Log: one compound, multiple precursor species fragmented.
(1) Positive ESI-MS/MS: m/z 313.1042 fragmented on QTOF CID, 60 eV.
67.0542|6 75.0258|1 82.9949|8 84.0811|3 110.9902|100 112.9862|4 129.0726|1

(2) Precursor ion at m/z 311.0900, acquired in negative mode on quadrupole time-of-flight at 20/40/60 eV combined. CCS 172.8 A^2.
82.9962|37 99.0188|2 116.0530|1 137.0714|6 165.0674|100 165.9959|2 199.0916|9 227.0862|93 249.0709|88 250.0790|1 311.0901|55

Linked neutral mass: 312.0969 from 313.1042 as [M+H]+, 312.0973 from 311.0900 as [M-H]-
Q: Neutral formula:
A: C14H20N2O2S2
Q: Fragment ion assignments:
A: from the [M+H]+ precursor, 110.9902 C5H3OS+, 84.0811 C5H10N+, 82.9949 C4H3S+, 67.0542 C5H7+
Q: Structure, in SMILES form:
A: CCSC1CCCC1NC(=O)CNC(=O)c1cccs1
Q: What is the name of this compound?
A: N-[2-(ethylsulfanyl)cyclopentyl]-2-[(thiophen-2-yl)formamido]acetamide
